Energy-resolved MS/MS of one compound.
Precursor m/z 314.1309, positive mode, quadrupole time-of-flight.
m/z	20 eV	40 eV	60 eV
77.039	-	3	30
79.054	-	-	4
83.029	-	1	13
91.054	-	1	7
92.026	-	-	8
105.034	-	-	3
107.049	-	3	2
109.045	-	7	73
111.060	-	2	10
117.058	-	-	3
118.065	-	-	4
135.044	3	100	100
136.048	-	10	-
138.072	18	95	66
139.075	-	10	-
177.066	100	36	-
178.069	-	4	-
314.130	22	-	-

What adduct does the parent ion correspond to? [M+H]+. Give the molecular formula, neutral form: C17H16FN3O2. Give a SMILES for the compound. n1nc(-c2ccccc2OC)oc1CNc1cccc(F)c1C.
